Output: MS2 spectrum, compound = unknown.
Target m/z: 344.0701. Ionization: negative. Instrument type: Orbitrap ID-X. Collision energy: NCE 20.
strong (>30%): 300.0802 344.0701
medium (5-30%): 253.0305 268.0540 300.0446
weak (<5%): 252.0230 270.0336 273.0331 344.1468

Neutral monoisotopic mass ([M-H]-): 344.0701 + 1.0073 = 345.0774 Da
Mass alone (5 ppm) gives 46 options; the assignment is C16H15N3O4S, error -2.8 ppm, RDBE 11.
Proposed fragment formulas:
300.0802 C15H14N3O2S-, loss of carbon dioxide (CO2)
300.0446 C14H10N3O3S-, loss of C2H4O
268.0540 C14H10N3OS-, loss of C2H4O3
Cleaved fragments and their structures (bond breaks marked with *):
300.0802 *c1csc2c(NCc3ccc(OC)cc3OC)ncnc12
The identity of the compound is N(Cc1ccc(OC)cc1OC)c1ncnc2c(C(=O)O)csc12, formula C16H15N3O4S.
